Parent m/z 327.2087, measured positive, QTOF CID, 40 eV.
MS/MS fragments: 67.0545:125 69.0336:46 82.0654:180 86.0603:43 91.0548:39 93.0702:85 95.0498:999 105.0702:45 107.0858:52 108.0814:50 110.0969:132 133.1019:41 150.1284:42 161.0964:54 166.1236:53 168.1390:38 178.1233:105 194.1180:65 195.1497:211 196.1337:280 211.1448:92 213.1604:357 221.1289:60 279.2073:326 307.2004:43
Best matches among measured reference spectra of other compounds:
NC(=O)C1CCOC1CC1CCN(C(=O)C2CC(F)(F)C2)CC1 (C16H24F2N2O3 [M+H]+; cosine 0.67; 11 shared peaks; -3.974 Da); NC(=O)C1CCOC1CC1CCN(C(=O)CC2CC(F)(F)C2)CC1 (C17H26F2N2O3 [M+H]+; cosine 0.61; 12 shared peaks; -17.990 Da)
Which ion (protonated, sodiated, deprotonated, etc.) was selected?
[M+H]+
Mass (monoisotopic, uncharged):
326.2006
Formulas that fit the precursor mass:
C10H27FN8OS (+0.5 ppm), C17H27FN2O3 (+2.6 ppm), C12H28ClFN6O (+5.2 ppm), C15H27ClN6 (+8.7 ppm); 26 CHNOPSFCl formulas within 10 ppm
Empirical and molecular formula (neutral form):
C17H27FN2O3
SMILES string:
NC(=O)C1CCOC1CC1CCN(C(=O)C2(F)CCCC2)CC1
